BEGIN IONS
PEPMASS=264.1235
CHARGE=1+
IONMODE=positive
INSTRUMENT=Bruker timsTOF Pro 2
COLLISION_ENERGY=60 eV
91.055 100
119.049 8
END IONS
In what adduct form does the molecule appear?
[M+H]+
Chemical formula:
C14H17NO4
Functional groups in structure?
carboxylic acid, amide, benzene ring, morpholine
Putative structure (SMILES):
O=C(c1cccc(C)c1)N1CCOC(CC(=O)O)C1
